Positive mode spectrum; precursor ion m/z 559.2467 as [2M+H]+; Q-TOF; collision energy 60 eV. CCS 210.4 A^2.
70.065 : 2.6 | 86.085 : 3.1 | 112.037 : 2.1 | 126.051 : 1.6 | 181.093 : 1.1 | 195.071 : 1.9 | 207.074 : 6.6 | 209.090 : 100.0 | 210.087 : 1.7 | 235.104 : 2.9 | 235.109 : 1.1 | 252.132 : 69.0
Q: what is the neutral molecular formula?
C11H16F3N3O2
Which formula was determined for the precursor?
C22H33F6N6O4+
Identify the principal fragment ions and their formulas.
252.132 C10H17F3N3O+, 209.090 C8H12F3N2O+, 207.074 C8H10F3N2O+
In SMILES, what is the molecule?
CC1C(=O)NCCN1C1CCN(CC(F)(F)F)C1=O
